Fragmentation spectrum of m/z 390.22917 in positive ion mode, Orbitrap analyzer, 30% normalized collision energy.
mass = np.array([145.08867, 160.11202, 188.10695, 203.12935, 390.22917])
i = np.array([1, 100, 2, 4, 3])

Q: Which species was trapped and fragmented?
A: [M+H]+
Q: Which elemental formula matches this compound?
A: C23H27N5O
